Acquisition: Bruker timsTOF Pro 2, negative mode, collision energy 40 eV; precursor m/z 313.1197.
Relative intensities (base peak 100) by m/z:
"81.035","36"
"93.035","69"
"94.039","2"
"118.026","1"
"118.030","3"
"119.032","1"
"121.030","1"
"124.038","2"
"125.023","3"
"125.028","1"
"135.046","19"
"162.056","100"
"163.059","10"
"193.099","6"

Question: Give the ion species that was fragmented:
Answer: [M-H]-
Question: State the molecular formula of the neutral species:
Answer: C17H18N2O4
Question: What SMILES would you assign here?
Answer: Cc1ccoc1C(=O)N1CCN(C(=O)c2ccccc2O)CC1
